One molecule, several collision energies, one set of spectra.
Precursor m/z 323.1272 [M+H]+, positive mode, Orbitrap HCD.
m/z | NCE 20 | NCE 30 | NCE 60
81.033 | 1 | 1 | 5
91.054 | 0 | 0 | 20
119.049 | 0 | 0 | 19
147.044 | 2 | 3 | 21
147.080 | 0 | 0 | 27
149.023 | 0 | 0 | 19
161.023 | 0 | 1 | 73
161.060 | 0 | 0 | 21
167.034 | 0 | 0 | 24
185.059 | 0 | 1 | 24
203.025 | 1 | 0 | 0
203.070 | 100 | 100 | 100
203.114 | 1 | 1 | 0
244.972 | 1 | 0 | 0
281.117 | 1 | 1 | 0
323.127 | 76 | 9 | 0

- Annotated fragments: 203.070 C12H11O3+; 185.059 C12H9O2+; 161.060 C10H9O2+; 161.023 C9H5O3+; 147.080 C10H11O+; 147.044 C9H7O2+; 119.049 C8H7O+; 91.054 C7H7+
- So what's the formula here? C20H18O4
- What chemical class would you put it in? Phenylpropanoids and polyketides > Linear 1,3-diarylpropanoids
- Output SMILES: CC1(C)C=Cc2c(ccc(C(=O)C=Cc3ccc(O)cc3)c2O)O1
- Proposed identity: Isobavachromene
- Organism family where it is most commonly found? Moraceae
